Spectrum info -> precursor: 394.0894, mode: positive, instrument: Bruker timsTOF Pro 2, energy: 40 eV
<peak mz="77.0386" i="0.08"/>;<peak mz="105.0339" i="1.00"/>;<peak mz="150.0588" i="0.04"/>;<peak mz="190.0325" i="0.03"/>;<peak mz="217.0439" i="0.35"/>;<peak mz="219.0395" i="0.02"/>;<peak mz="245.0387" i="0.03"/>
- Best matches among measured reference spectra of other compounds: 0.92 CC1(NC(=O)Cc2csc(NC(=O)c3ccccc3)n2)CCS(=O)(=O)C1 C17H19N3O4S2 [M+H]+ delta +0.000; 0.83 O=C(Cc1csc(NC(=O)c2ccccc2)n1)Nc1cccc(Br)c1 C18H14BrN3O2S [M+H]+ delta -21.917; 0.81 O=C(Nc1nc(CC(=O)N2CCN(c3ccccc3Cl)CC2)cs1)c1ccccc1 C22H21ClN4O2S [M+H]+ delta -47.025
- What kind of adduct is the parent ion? [M+H]+
- Which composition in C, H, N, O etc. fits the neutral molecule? C17H19N3O4S2
- What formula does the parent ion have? C17H20N3O4S2+
- Label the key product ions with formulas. 245.0387 C12H9N2O2S+, 217.0439 C11H9N2OS+, 190.0325 C10H8NOS+, 150.0588 C5H12NO2S+, 105.0339 C7H5O+, 77.0386 C6H5+
- Double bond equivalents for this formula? 10
- Structure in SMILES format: CN(C(=O)Cc1csc(NC(=O)c2ccccc2)n1)C1CCS(=O)(=O)C1
